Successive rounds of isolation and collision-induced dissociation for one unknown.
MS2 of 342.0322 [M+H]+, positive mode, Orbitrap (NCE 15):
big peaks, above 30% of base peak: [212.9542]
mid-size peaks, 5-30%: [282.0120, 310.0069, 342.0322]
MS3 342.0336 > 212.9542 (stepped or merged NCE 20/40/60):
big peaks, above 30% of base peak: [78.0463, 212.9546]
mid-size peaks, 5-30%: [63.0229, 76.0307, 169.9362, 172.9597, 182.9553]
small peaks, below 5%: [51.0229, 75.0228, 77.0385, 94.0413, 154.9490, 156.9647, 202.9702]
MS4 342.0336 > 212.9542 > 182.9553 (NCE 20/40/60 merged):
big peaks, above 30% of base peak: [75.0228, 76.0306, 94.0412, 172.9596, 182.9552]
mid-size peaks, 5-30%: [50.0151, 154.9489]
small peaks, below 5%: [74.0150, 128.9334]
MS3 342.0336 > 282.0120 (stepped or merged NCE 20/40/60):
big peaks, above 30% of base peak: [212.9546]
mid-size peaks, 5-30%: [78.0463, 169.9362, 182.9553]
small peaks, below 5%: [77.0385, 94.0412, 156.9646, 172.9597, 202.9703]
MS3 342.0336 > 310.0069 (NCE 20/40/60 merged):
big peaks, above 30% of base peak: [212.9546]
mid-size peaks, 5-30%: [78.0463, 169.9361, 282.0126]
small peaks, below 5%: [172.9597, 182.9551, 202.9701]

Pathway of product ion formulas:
C14H17BrNO4+ -(C6H11NO2)-> C8H6BrO2+
C14H17BrNO4+ -(C2H4O2)-> C12H13BrNO2+
C14H17BrNO4+ -(CH4O)-> C13H13BrNO3+
1. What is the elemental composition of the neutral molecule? C14H16BrNO4
2. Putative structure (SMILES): COC(=O)C1CCCN1C(=O)c1ccc(OC)c(Br)c1
